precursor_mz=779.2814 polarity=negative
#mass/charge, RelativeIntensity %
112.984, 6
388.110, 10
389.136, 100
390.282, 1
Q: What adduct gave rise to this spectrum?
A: [2M-H]-
Q: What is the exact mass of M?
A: 390.1440
Q: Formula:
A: C20H18N6O3
Q: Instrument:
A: Bruker timsTOF Pro 2
Q: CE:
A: 20 eV
Q: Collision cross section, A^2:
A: 266.5
